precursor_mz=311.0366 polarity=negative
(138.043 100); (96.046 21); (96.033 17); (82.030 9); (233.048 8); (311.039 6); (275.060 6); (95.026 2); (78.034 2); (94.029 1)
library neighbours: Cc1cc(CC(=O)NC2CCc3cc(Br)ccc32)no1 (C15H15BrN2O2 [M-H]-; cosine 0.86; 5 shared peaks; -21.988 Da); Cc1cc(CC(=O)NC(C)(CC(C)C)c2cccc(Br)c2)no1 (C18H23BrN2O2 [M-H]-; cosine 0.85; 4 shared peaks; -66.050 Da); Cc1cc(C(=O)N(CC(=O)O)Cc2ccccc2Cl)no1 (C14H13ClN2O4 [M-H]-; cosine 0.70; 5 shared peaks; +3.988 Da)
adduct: [M-H]-
candidate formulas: C9H11ClF2N4O4 (+0.6 ppm), C14H14Cl2N2O2 (+2.1 ppm), C7H16ClF2N2O5P (-4.7 ppm), C11H11F3O7 (-5.8 ppm), C10H14FO8P (+9.1 ppm); 90 CHNOPSFCl formulas within 10 ppm
formula: C14H14Cl2N2O2
fragments: 233.048 C12H10ClN2O-; 138.043 C6H6N2O2-; 96.046 C5H6NO-; 96.033 C4H4N2O-; 82.030 C4H4NO-
name: N-[(1S)-1-(2,4-dichlorophenyl)ethyl]-2-(5-methyl-1,2-oxazol-3-yl)acetamide
smiles: Cc1cc(CC(=O)NC(C)c2ccc(Cl)cc2Cl)no1
instrument: Bruker timsTOF Pro 2
collision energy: stepped 20/40/60 eV
ccs: 173.2
